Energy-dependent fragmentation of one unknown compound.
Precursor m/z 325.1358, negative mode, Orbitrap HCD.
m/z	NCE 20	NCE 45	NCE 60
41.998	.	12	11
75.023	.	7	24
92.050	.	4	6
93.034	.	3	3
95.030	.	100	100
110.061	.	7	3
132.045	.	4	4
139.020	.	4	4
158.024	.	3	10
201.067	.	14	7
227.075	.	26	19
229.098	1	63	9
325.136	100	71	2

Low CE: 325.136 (C19H18FN2O2-) most intense. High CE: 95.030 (C6H4F-) most intense.
- Adduct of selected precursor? [M-H]-
- Interpreted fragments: 229.098 C13H13N2O2-; 227.075 C14H10FNO-; 201.067 C11H9N2O2-; 158.024 C9H4NO2-; 95.030 C6H4F-; 75.023 C6H3-; 41.998 CNO-
- Molecular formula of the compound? C19H19FN2O2
- Identify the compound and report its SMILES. O=C(Nc1ccc(CC(=O)N2CCCC2)cc1)c1cccc(F)c1
